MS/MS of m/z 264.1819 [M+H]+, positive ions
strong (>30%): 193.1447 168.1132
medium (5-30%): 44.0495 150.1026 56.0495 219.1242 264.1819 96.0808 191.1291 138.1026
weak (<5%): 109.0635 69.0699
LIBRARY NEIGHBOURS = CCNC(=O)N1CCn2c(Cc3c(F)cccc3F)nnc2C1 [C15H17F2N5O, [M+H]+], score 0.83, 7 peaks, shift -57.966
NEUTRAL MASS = 263.1746
CANDIDATE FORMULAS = C13H21N5O (+0.1 ppm), C13H29NS2 (+1.8 ppm), C10H22FN5O2 (-4.3 ppm)
FORMULA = C13H21N5O
FRAGMENTS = 219.1242 C11H15N4O+, 193.1447 C10H17N4+, 150.1026 C8H12N3+, 56.0495 C3H6N+, 44.0495 C2H6N+
NAME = 3-cyclopentyl-N-ethyl-5H,6H,7H,8H-[1,2,4]triazolo[4,3-a]pyrazine-7-carboxamide
SMILES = CCNC(=O)N1CCn2c(nnc2C2CCCC2)C1
INSTRUMENT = Orbitrap ID-X
COLLISION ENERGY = 45% (normalized)
